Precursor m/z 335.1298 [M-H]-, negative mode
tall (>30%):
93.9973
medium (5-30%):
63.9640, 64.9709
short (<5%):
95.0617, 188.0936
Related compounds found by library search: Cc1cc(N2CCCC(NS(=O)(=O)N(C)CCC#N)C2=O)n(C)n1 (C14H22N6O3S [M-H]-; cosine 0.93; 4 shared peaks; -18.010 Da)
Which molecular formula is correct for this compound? C14H20N6O2S
Give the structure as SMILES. c1(C)cc(C)n(-c2ccc(N3CCC(S(=O)(=O)NC)C3)nn2)n1
Name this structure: 1-[6-(3,5-dimethyl-1H-pyrazol-1-yl)pyridazin-3-yl]-N-methylpyrrolidine-3-sulfonamide
MS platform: Bruker timsTOF Pro 2
Collision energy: 40 eV
Collision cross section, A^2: 189.4
